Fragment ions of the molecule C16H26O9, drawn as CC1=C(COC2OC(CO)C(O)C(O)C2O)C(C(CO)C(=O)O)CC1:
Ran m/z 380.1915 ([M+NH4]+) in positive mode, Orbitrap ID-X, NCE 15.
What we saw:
(183.1017, 100)  (165.0911, 58)  (121.1011, 3)  (95.0854, 22)
